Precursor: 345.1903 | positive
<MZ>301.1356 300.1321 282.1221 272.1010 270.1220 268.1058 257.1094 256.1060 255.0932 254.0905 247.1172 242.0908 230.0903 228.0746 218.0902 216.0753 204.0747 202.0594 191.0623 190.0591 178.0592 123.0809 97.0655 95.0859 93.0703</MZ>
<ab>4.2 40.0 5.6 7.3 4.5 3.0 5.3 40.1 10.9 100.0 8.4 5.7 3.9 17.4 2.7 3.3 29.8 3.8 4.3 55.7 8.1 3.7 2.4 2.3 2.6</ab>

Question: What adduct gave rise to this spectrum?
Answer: [M+H]+
Question: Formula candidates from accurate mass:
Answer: C16H23F3N4O (+1.8 ppm), C18H32O2S2 (-3.9 ppm), C16H26F2N4S (-4.7 ppm), C15H27F3O5 (+5.7 ppm), C15H31Cl2FN2O (+9.5 ppm); 44 CHNOPSFCl formulas within 10 ppm
Question: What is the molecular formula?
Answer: C16H23F3N4O
Question: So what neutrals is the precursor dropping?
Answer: C2H7N (dimethylamine or ethylamine) to 300.1321
Question: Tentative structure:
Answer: Cc1cc(C(F)(F)F)nc(N2CC(N(C)C)C3(CCOCC3)C2)n1
Question: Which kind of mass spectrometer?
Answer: Bruker timsTOF Pro 2
Question: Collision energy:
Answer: 40 eV
Question: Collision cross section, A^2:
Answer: 182.7
